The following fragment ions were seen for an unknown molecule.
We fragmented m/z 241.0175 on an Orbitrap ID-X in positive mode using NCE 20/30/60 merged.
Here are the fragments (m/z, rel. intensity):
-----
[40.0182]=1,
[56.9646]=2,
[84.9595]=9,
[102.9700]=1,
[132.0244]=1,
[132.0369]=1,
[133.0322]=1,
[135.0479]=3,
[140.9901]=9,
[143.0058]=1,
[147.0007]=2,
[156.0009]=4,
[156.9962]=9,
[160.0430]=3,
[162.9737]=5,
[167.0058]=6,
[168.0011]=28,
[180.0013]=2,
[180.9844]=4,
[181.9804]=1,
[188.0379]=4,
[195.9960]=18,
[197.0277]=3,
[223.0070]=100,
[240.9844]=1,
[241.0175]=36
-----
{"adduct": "[M+H]+", "neutral_mass": "240.0102", "precursor_ion": "C10H7ClFN2O2+", "fragments": "223.0070 C10H5ClFN2O+, 188.0379 C10H5FN2O+", "neutral_losses": "H2O (water) to 223.0070", "formula": "C10H6ClFN2O2", "rdbe": "8", "groups": "carboxylic acid, benzene ring, pyrazole, aryl fluoride, aryl chloride", "smiles": "O=C(O)c1cn[nH]c1-c1ccc(F)c(Cl)c1"}
